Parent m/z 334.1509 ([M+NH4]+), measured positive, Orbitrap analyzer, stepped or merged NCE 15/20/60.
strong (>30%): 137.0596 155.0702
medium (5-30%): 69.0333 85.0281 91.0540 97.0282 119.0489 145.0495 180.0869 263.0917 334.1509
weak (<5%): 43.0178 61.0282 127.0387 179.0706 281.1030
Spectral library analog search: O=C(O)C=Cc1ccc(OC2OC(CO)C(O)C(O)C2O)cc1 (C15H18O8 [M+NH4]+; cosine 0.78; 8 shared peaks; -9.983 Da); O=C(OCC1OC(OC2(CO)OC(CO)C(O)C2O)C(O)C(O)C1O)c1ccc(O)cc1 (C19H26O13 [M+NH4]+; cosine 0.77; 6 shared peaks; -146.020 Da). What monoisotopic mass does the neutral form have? 316.1158. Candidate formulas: C15H22ClFN2S (-1.7 ppm), C9H17N8O3P (+3.0 ppm), C14H20O8 (+4.0 ppm), C9H25N4O2PS2 (+4.5 ppm); 26 CHNOPSFCl formulas within 5 ppm. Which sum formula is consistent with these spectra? C14H20O8. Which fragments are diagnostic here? 91.0540 = benzyl/tropylium. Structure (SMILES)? OCCc1ccc(OC2OC(CO)C(O)C(O)C2O)c(O)c1. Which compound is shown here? 2-Hydroxy-4-(2-hydroxyethyl)phenyl-beta-D-glucopyranoside. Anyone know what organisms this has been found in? Olea europaea.
